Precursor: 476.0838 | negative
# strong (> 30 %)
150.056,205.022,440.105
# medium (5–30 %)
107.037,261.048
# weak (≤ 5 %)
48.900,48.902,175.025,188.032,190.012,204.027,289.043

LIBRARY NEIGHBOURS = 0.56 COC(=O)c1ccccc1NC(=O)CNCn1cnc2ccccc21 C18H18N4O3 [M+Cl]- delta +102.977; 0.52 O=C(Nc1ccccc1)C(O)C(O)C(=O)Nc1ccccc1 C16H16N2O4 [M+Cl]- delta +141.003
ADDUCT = [M+Cl]-
FORMULA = C19H18F3N3O6
FRAGMENTS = 440.105 C19H17F3N3O6-, 150.056 C8H8NO2-
RDBE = 11
SMILES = CC(=O)Nc1ccc(OCC(C)(O)C(=O)Nc2ccc([N+](=O)[O-])c(C(F)(F)F)c2)cc1
NAME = Andarine
INSTRUMENT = Orbitrap ID-X, MSn scans merged into one pseudo-MS2
COLLISION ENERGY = merged NCE 15/20/40/60
